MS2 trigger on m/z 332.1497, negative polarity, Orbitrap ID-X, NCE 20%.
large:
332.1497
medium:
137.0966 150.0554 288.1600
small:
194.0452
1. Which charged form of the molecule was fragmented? [M-H]-
2. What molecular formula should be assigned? C18H23NO5
3. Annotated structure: CC(=O)Oc1ccc(NC(=O)CCC2CCCCC2)c(C(=O)O)c1
